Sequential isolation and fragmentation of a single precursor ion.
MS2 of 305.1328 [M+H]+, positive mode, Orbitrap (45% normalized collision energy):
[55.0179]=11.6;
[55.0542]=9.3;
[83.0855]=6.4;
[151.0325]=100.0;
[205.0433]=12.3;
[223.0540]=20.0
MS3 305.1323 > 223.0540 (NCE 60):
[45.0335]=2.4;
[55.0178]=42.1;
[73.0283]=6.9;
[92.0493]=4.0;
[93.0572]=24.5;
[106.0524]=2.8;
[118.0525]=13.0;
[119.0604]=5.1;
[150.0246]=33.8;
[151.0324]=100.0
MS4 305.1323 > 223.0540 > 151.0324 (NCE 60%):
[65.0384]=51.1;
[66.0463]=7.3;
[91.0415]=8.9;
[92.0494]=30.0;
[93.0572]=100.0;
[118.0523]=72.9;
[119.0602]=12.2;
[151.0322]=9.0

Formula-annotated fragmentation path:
C16H21N2O2S+ -(C6H10)-> C10H11N2O2S+ -(C3H4O2)-> C7H7N2S+
Anyone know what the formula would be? C16H20N2O2S. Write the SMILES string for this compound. O=C(O)CCSc1nc2ccccc2n1C1CCCCC1.
